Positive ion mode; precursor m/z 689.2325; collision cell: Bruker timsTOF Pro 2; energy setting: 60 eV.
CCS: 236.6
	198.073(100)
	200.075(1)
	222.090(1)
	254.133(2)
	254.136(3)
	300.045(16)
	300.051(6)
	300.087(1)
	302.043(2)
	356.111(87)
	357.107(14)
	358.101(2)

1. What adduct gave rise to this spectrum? [2M+Na]+
2. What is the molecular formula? C15H21F2NO3S
3. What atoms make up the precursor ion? C30H42F4N2NaO6S2+
4. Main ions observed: 198.073 C10H10F2NO+
5. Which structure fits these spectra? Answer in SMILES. CC(C)(C)N(CCS(C)(=O)=O)C(=O)Cc1ccc(F)c(F)c1
